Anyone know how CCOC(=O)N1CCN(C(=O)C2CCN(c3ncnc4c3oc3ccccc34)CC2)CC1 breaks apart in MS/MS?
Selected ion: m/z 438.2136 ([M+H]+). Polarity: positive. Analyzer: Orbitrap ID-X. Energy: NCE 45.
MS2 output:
HIGH (30-100%):
438.2121 [C23H28N5O4+] 280.1077 [C16H14N3O2+] 252.1128 [C15H14N3O+] 198.0658 [C11H8N3O+]
MID (5-30%):
410.1807 [C21H24N5O4+] 366.1911 [C20H24N5O2+] 224.0816 [C13H10N3O+]
LOW (0-5%):
250.0983 [C15H12N3O+] 159.1124 [C7H15N2O2+]
